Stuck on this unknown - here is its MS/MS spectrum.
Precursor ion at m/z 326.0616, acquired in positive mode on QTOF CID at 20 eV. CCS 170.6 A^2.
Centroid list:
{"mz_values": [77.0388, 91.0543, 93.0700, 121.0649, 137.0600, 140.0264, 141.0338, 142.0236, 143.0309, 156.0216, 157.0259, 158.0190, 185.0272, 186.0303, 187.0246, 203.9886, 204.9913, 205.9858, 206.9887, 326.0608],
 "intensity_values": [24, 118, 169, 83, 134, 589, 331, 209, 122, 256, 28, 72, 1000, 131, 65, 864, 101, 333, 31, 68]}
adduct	[M+H]+
formula	C15H16ClNO3S
groups	methoxy, aniline nitrogen, sulfonamide, benzene ring, aryl chloride
smiles	COc1ccc(C)cc1S(=O)(=O)Nc1cccc(Cl)c1C
